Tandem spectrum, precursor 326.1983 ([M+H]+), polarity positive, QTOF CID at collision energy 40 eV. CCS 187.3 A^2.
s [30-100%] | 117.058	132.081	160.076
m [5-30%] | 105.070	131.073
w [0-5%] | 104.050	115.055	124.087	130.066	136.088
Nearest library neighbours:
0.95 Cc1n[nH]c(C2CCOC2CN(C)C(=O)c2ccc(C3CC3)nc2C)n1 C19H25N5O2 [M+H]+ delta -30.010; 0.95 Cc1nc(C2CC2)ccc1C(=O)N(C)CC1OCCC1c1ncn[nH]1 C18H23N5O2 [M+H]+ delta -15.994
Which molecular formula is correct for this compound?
C18H23N5O
MS2 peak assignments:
160.076 C10H10NO+; 132.081 C9H10N+; 117.058 C8H7N+
Which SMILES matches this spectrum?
Cc1nc(C2CC2)ccc1C(=O)N(C)Cc1nnc(C2CC2)n1C
